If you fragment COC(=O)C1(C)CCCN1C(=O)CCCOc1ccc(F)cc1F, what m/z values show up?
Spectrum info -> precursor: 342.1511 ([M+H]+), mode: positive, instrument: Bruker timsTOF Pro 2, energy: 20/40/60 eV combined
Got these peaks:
342.153 (0.33); 310.126 (0.05); 282.131 (0.32); 212.129 (0.13); 199.057 (0.13); 157.047 (0.06); 144.103 (0.65); 143.031 (0.06); 129.015 (0.05); 115.036 (0.02); 84.081 (1.00); 82.065 (0.02)
CCS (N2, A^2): 176.3
